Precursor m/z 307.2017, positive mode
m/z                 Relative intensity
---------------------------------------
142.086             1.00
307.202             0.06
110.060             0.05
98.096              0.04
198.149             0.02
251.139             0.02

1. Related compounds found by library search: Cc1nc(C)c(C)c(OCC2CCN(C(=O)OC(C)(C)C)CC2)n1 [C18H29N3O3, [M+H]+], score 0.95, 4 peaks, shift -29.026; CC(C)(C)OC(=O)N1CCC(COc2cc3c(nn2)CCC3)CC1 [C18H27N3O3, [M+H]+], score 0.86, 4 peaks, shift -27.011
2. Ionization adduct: [M+H]+
3. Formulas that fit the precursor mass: C17H26N2O3 (+0.3 ppm), C15H28F2N2S (+1.0 ppm), C12H27ClN6O (+3.1 ppm), C11H27N6O2P (+3.6 ppm); 6 CHNOPSFCl formulas within 5 ppm
4. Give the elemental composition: C17H26N2O3
5. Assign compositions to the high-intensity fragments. 142.086 C7H12NO2+, 110.060 C6H8NO+, 98.096 C6H12N+
6. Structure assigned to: tert-butyl 4-{[(3-methylpyridin-4-yl)oxy]methyl}piperidine-1-carboxylate
7. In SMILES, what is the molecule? Cc1cnccc1OCC1CCN(C(=O)OC(C)(C)C)CC1
8. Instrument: Orbitrap ID-X
9. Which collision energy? NCE 15%
